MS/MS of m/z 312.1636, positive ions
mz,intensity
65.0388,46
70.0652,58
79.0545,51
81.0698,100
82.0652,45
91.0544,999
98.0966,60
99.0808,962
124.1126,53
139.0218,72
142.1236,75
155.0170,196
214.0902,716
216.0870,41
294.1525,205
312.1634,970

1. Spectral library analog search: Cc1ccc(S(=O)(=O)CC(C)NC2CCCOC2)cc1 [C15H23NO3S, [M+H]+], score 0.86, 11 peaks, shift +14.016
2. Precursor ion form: [M+H]+
3. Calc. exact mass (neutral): 311.1555
4. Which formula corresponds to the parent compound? C16H25NO3S
5. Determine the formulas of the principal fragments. 214.0902 C10H16NO2S+; 99.0808 C6H11O+; 91.0544 C7H7+
6. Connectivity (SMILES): Cc1ccc(S(=O)(=O)CC(C)NCC2(C)CCCO2)cc1
7. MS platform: Bruker timsTOF Pro 2
8. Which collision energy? 20/40/60 eV combined
9. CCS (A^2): 175.4
